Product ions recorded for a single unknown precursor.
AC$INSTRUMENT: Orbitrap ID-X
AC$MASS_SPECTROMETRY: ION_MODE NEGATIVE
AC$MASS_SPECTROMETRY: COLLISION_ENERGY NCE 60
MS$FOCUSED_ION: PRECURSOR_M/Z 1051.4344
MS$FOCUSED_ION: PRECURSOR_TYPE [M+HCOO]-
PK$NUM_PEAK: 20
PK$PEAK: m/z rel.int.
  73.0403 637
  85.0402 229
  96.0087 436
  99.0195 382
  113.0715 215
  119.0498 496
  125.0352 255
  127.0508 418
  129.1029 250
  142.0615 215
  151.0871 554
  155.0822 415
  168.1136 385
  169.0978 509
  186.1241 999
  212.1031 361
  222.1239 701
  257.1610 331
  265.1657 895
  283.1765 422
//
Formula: C43H66N12O12S2
Smiles: CCC(C)C1NC(=O)C(Cc2ccc(O)cc2)NC(=O)C(N)CSSCC(C(=O)N2CCCC2C(=O)NC(CC(C)C)C(=O)NCC(N)=O)NC(=O)C(CC(N)=O)NC(=O)C(CCC(N)=O)NC1=O
Name: oxystin
Reported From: Oxystelma esculentum
